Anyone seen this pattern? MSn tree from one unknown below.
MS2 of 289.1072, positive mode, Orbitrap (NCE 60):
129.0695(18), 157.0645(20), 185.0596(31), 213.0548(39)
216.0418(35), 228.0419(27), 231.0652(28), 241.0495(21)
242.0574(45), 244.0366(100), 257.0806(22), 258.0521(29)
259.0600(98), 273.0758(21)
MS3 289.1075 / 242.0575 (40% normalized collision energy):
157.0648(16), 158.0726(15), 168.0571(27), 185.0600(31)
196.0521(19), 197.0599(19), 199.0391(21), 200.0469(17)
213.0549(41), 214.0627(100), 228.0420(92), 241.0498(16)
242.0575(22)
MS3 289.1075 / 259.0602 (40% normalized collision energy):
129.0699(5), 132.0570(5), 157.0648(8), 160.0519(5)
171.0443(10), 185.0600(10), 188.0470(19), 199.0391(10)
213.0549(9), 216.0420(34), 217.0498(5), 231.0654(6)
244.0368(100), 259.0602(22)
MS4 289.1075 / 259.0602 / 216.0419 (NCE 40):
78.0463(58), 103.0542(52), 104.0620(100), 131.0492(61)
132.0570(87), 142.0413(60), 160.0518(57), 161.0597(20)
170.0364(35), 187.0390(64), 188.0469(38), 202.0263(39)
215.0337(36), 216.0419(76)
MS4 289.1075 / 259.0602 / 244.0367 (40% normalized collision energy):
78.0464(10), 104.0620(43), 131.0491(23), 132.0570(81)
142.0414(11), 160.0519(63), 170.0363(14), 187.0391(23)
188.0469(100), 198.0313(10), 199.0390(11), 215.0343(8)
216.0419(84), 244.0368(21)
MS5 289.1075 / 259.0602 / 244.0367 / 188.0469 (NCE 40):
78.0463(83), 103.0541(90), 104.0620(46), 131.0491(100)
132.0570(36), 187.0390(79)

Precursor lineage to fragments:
C16H17O5+, minus C2H7O gives C14H10O4+
C16H17O5+, minus C2H6 gives C14H11O5+, minus C2H3O gives C12H8O4+
C16H17O5+, minus C2H6 gives C14H11O5+, minus CH3 gives C13H8O5+, minus C2O2 gives C11H8O3+
Question: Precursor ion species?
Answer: [M+H]+
Question: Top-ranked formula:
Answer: C16H16O5
Question: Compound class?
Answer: Pyranocoumarins
Question: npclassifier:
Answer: Shikimates and Phenylpropanoids / Coumarins
Question: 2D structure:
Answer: COc1c2c(c(OC)c3oc(=O)ccc13)OC(C)(C)C=C2
Question: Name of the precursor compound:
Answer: Racemosin
Question: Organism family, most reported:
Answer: Rutaceae
